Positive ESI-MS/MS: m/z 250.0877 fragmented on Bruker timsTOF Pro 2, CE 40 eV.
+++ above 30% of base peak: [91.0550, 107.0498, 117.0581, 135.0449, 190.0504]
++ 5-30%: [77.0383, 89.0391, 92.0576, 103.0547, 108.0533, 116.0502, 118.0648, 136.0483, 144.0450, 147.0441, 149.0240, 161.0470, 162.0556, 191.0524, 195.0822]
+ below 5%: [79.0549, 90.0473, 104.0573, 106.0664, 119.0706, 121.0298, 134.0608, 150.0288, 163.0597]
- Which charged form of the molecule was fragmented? [M+H]+
- Formula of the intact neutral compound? C13H12FNO3
- Functional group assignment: ester; benzene ring
- Structure, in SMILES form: O=C(OCCCF)c1ccc(-c2cnco2)cc1
